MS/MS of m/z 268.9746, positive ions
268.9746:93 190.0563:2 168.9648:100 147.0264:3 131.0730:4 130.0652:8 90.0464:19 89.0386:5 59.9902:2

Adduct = [M+H]+
Formula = C10H9BrN2S
Fragments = 168.9648 C7H6Br+; 90.0464 C7H6+; 89.0386 C7H5+
Class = Azoles / Thiazoles
Smiles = Nc1ncc(Cc2ccc(Br)cc2)s1
Instrument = Orbitrap ID-X
Collision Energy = merged NCE 20/60
